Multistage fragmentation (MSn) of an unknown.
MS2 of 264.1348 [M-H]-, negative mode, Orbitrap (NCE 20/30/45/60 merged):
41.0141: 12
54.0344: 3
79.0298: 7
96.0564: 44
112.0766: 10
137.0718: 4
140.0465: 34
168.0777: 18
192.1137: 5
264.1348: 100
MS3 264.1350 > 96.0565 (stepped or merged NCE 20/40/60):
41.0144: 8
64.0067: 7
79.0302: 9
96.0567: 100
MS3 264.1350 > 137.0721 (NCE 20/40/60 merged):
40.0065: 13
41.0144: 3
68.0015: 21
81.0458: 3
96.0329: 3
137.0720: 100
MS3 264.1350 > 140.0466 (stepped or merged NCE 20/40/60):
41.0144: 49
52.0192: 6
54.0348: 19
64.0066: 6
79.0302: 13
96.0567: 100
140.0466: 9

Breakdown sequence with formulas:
C13H18N3O3- -(C9H12O3)-> C4H6N3-
C13H18N3O3- -(C6H9NO2)-> C7H9N2O-
C13H18N3O3- -(C8H12O)-> C5H6N3O2-
Neutral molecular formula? C13H19N3O3. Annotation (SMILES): CCOC(=O)c1[nH]nc(NC(=O)C(C)C2CC2)c1C.
